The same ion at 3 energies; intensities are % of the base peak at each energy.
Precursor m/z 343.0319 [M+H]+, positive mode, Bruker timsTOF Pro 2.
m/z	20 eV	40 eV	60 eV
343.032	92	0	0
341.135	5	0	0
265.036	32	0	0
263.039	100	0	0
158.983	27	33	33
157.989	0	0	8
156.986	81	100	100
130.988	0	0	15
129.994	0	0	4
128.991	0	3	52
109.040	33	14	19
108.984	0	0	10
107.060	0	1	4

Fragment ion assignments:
263.039 C13H9ClFN2O+, 128.991 C6H3ClF+
Molecular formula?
C14H12ClFN2O3S
Output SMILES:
CS(=O)(=O)Nc1ccc(NC(=O)c2ccc(Cl)cc2F)cc1
